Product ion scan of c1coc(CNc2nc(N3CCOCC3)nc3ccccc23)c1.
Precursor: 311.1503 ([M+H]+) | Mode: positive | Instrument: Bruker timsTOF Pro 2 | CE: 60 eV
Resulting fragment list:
above 30% of base peak: 81.0343 [C5H5O+], 187.0985 [C10H11N4+]
5-30%: 143.0609 [C9H7N2+], 144.0564 [C8H6N3+], 145.0767, 170.0722 [C10H8N3+], 185.0829 [C10H9N4+], 231.1250 [C12H15N4O+]
below 5%: 131.0607 [C8H7N2+], 199.0989 [C11H11N4+]
Collision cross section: 175.5
